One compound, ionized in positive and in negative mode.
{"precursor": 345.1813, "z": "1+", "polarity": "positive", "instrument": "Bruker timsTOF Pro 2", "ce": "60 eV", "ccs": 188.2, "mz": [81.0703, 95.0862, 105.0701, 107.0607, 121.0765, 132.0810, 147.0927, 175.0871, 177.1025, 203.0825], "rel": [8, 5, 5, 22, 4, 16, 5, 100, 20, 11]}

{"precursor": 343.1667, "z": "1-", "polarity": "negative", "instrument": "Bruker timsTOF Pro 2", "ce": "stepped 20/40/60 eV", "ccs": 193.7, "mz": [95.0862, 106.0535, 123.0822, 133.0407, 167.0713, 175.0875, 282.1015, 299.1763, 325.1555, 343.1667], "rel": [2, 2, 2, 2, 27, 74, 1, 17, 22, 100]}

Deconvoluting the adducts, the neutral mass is 344.1740 from 345.1813 as [M+H]+; 344.1740 from 343.1667 as [M-H]-.
Which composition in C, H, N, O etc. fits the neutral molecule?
C19H24N2O4
What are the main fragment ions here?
from the [M-H]- precursor, 325.1555 C19H21N2O3-; 299.1763 C18H23N2O2-; 175.0875 C10H11N2O-; 167.0713 C9H11O3-
Identify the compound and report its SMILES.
O=C(CC1(C(=O)O)CCCCC1)Nc1ccc(N2CCCC2=O)cc1
